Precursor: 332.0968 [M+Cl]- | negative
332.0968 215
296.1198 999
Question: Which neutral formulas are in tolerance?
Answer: C9H17F6N3O (-0.6 ppm), C10H24N3O3PS (-0.7 ppm), C9H20FN5O3S (+1.0 ppm), C17H16FN3O (-1.1 ppm), C20H15N3 (+2.7 ppm); 15 CHNOPSFCl formulas within 5 ppm
Question: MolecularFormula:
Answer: C17H16FN3O
Question: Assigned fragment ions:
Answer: 296.1198 C17H15FN3O-
Question: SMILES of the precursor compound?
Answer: CC(Cn1ncc2ccccc21)C(=O)Nc1ccc(F)cc1
Question: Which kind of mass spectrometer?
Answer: Orbitrap ID-X
Question: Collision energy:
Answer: NCE 15
